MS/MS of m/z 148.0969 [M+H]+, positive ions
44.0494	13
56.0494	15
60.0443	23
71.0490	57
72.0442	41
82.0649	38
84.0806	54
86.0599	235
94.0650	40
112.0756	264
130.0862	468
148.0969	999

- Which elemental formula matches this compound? C6H13NO3
- Key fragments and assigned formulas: 130.0862 C6H12NO2+; 112.0756 C6H10NO+; 86.0599 C4H8NO+; 84.0806 C5H10N+; 71.0490 C4H7O+
- Resolved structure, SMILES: OCC1NCCC(O)C1O
- Putative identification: Fagomine
- It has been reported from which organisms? Morus alba, Castanospermum australe, Xanthocercis zambesiaca and 4 more
- Which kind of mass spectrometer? Orbitrap ID-X
- Energy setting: 20% (normalized)
